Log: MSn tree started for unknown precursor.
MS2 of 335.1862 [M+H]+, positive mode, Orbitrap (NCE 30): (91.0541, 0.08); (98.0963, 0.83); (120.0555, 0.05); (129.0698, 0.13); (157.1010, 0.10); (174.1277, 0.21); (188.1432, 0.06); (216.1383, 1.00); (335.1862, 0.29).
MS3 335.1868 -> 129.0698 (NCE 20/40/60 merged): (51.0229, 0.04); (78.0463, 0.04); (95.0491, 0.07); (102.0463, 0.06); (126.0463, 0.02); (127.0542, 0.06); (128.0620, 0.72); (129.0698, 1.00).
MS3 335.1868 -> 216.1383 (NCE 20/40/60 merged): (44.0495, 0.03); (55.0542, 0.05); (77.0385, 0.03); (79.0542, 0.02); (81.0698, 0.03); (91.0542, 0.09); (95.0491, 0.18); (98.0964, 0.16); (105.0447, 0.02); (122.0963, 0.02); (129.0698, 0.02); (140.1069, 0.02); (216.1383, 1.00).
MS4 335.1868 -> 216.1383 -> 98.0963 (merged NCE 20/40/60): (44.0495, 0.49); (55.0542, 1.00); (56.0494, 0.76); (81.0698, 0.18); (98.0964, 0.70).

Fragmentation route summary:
C20H23N4O+ -(C10H14N4O)-> C10H9+
C20H23N4O+ -(C6H5N3)-> C14H18NO+ -(C8H6O)-> C6H12N+
formula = C20H22N4O
smiles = C1CCC(c2ccccc2)N(C(=O)Cn2nnc3ccccc32)CC1
